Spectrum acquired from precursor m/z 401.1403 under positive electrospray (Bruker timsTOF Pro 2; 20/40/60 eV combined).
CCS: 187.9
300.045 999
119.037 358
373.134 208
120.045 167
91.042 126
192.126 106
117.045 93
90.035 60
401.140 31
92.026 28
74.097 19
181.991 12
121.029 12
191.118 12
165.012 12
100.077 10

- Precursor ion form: [M+H]+
- What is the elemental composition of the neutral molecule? C18H20N6O3S
- Calculated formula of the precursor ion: C18H21N6O3S+
- Peak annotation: 120.045 C7H6NO+, 91.042 C6H5N+, 90.035 C6H4N+
- Canonical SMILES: CCN(CC)C(=O)c1ccc(NS(=O)(=O)c2cccc(-n3cnnn3)c2)cc1
